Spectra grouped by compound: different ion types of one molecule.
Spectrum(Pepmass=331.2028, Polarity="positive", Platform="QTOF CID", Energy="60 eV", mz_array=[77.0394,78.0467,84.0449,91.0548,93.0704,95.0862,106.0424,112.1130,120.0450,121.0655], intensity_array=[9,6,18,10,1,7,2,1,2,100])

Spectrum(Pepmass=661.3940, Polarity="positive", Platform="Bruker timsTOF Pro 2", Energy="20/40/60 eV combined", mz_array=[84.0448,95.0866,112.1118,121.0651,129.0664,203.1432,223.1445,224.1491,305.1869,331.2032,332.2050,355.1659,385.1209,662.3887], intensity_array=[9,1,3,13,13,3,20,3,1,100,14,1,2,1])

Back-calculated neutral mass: 330.1955 from 331.2028 as [M+H]+, 330.1934 from 661.3940 as [2M+H]+.
formula	C19H26N2O3
fragments	from the [2M+H]+ precursor, 331.2032 C19H27N2O3+; 223.1445 C12H19N2O2+; 129.0664 C5H9N2O2+; 121.0651 C8H9O+; 84.0448 C4H6NO+
smiles	COc1ccc(C2(CNC(=O)C3CCC(=O)N3)CCCCC2)cc1
name	(2R)-N-{[1-(4-methoxyphenyl)cyclohexyl]methyl}-5-oxopyrrolidine-2-carboxamide
